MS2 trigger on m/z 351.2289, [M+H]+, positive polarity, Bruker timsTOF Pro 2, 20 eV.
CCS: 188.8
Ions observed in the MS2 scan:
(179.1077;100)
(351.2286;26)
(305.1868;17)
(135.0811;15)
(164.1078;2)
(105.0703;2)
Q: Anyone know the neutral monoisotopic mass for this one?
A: 350.2206
Q: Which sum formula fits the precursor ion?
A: C19H31N2O4+
Q: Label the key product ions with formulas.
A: 305.1868 C17H25N2O3+; 179.1077 C11H15O2+; 135.0811 C9H11O+
Q: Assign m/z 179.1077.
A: C11H15O2+
Q: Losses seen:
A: C2H6O (ethanol) to 305.1868
Q: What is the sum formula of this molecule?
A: C19H30N2O4
Q: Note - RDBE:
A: 6
Q: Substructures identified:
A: amide, alcohol, methoxy, tertiary amine, benzene ring, piperidine
Q: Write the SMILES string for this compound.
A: CCOCc1cc(CN2CCCC(O)(CC(=O)NC)C2)ccc1OC
